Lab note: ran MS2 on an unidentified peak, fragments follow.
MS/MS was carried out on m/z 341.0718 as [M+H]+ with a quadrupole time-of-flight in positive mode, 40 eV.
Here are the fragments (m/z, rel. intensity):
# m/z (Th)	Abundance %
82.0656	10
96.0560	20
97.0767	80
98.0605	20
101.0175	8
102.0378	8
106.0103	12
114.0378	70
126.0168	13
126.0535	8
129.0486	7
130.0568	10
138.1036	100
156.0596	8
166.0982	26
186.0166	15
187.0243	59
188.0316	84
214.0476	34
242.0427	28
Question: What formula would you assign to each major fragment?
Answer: 242.0427 C9H12N3OS2+, 126.0168 C3H3F3NO+, 106.0103 C3H2F2NO+
Question: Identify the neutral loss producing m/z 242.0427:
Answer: C2H4F3N
Question: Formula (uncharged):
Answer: C11H15F3N4OS2
Question: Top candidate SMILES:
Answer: CC(Sc1nnc(N2CCCC2)s1)C(=O)NCC(F)(F)F
